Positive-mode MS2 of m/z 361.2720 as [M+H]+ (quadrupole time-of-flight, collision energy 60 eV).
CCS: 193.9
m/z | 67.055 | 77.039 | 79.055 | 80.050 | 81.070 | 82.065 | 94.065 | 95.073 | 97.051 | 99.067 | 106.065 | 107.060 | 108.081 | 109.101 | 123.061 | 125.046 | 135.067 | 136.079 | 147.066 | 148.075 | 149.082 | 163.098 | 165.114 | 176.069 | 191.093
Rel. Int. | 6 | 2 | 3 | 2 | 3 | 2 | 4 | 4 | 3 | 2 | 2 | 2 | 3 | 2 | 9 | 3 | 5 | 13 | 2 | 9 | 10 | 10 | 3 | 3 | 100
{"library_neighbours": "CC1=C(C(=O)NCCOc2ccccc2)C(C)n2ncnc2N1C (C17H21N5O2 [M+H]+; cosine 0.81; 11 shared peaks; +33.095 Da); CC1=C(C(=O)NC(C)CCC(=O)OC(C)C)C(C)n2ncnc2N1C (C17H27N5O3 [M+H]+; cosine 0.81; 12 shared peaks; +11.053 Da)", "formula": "C19H32N6O", "fragments": "191.093 C9H11N4O+; 163.098 C8H11N4+; 149.082 C7H9N4+", "smiles": "CC1=C(C(=O)NCC2(N(C)C)CCCCCC2)C(C)n2ncnc2N1C"}
